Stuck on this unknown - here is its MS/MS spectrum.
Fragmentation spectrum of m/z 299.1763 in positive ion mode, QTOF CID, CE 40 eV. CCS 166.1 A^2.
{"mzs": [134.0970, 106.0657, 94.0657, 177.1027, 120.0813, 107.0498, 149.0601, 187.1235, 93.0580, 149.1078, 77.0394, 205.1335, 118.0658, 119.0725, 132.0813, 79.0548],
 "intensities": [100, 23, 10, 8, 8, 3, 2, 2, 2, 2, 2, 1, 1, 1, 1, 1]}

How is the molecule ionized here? [M+H]+
Which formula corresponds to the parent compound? C18H22N2O2
Translate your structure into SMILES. Cc1ccc(C(C)(C)NC(=O)CCOc2ccccc2)cn1
